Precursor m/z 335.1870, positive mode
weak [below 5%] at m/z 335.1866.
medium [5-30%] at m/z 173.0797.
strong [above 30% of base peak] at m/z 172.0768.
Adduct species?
[M+H]+
Calc. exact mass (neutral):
334.1794
Which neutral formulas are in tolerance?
C20H22N4O (+1.1 ppm), C17H23FN4O2 (-2.3 ppm), C16H28ClFN2O2 (-7.8 ppm), C11H25F3N4O4 (-9.2 ppm); 34 CHNOPSFCl formulas within 10 ppm
Write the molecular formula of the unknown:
C20H22N4O
Known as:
1-ethyl-3-[4-(pyridin-2-yl)piperazine-1-carbonyl]-1H-indole
What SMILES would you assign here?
CCn1cc(C(=O)N2CCN(c3ccccn3)CC2)c2ccccc21
MS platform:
Bruker timsTOF Pro 2
Which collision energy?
20 eV
CCS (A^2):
177.8
